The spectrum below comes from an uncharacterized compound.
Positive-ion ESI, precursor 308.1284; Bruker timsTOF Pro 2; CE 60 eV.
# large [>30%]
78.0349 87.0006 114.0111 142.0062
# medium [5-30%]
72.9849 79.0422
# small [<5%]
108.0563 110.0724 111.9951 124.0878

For [M+H]+ the neutral molecule weighs 308.1284 - 1.0073 = 307.1211.
formula_candidates=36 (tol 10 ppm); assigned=C14H18ClN5O; error=+3.7 ppm; rdbe=8
Explaining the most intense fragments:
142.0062 C6H5ClNO+, loss of C8H14N4
114.0111 C5H5ClN+, loss of C9H14N4O
111.9951 C5H3ClN+, loss of C9H16N4O
79.0422 C5H5N+, loss of C9H14ClN4O
78.0349 C5H4N+, loss of C9H15ClN4O
Substructure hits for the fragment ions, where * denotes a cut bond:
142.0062 *C(=O)c1cc(Cl)cn1C
114.0111 *c1cc(Cl)cn1C
111.9951 *c1cc(Cl)cn1C
79.0422 *c1cc(*)n(C)c1
Annotation: Cc1cc(N2CCN(C(=O)c3cc(Cl)cn3C)CC2)n[nH]1, C14H18ClN5O
